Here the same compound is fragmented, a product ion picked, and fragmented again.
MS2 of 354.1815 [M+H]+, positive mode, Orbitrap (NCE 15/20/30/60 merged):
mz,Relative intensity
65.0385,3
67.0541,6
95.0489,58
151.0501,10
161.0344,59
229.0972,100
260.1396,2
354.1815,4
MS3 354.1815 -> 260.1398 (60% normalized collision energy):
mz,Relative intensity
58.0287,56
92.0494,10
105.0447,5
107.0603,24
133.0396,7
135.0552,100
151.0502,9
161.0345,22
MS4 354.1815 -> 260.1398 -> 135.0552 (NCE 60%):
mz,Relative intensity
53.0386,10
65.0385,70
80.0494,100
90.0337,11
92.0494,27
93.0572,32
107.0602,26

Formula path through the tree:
C20H24N3O3+ -(C6H6O)-> C14H18N3O2+ -(C7H11NO)-> C7H7N2O+
FORMULA	C20H23N3O3
SMILES	c1cc(C(=O)N(C)Cc2occc2C)cc2[nH]c(=O)n(C3CCCC3)c12
